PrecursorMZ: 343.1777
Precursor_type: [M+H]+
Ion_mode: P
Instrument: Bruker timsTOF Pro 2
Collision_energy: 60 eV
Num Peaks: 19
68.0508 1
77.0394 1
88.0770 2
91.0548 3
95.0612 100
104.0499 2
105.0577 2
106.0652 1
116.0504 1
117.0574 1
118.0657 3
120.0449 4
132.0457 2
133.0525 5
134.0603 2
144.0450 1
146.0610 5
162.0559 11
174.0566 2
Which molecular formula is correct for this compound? C18H22N4O3. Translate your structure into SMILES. Cn1nccc1CN1CC(C(=O)N2CCOCC2)Oc2ccccc21.
